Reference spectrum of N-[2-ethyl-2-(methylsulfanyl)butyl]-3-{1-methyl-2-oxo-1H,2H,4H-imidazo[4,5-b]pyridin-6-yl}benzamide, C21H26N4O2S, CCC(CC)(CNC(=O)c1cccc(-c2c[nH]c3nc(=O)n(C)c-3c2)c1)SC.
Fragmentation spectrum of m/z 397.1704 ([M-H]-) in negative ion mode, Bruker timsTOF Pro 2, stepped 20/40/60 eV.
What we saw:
strong (>30%): 397.1689
medium (5-30%): 335.1507 223.0747 349.1654 279.0902
weak (<5%): 208.0526
Ion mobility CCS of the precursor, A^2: 209.7
